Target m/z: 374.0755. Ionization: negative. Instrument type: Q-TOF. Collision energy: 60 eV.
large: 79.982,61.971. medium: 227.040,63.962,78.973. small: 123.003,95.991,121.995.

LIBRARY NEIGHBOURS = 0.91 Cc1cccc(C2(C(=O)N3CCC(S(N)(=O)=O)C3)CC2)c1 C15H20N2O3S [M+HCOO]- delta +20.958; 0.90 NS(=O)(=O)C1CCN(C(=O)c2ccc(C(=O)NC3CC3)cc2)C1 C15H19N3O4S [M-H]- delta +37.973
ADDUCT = [M-H]-
CANDIDATE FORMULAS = C16H17N5O2S2 (+1.1 ppm), C15H22ClN3O2S2 (-3.8 ppm), C16H12ClF2N7 (+4.5 ppm); 142 CHNOPSFCl formulas within 10 ppm
FORMULA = C16H17N5O2S2
PRECURSOR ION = C16H16N5O2S2-
FRAGMENTS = 227.040 C11H7N4S-, 79.982 H2NO2S-, 61.971 NOS-
RDBE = 11
NAME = 1-({[2-(pyridin-2-yl)thieno[2,3-d]pyrimidin-4-yl]amino}methyl)cyclobutane-1-sulfonamide
SMILES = NS(=O)(=O)C1(CNc2nc(-c3ccccn3)nc3sccc23)CCC1
